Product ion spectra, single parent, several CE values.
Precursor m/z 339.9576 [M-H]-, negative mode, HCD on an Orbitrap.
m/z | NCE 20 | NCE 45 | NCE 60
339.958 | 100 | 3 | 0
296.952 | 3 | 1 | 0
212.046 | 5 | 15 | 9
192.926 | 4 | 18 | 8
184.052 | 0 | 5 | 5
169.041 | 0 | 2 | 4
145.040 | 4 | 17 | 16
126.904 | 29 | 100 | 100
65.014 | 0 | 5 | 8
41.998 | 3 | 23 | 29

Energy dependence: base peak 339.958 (C11H7IN3O2-) at low CE -> 126.904 (I-) at high CE.
Note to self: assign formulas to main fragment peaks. 212.046 C11H6N3O2-, 192.926 C3H2IN2-, 126.904 I-, 41.998 CNO-. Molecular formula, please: C11H8IN3O2. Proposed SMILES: O=C(Nc1[nH]c(=O)ncc1I)c1ccccc1.
